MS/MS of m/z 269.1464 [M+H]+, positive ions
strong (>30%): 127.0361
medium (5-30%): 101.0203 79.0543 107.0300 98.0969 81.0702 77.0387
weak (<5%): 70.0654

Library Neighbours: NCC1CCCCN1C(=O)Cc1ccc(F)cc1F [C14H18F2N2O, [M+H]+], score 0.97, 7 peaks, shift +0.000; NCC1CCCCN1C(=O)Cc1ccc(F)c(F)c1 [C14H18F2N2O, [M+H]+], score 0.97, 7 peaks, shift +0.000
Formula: C14H18F2N2O
Fragments: 127.0361 C7H5F2+, 98.0969 C6H12N+, 81.0702 C6H9+, 79.0543 C6H7+, 77.0387 C6H5+
Groups: amide, secondary amine, benzene ring, piperidine, aryl fluoride
Smiles: O=C(Cc1cc(F)ccc1F)NCC1CCCCN1
Instrument: Bruker timsTOF Pro 2
Collision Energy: 60 eV
Ccs: 161.9
